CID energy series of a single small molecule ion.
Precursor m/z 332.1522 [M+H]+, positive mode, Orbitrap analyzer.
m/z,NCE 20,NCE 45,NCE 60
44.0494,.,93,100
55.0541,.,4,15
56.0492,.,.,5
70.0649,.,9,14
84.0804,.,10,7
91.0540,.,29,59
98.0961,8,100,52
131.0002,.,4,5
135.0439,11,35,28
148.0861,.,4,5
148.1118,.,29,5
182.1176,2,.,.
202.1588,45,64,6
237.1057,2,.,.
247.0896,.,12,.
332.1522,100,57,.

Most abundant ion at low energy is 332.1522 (C18H23ClN3O+); at high energy it is 44.0494 (C2H6N+).
Q: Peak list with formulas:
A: 202.1588 C14H20N+, 148.1118 C10H14N+, 98.0961 C6H12N+, 91.0540 C7H7+, 70.0649 C4H8N+, 55.0541 C4H7+, 44.0494 C2H6N+
Q: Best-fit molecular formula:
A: C18H22ClN3O
Q: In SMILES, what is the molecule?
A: Clc1cnc(OC2CCN(CCCc3ccccc3)CC2)nc1
